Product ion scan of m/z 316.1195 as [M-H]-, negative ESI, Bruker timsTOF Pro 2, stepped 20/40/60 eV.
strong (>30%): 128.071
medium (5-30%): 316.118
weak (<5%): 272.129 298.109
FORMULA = C17H19NO5
NEUTRAL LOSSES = CO2 (carbon dioxide) to 272.129
SMILES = COc1ccc2c(CC(=O)N3CCCCC3C(=O)O)coc2c1
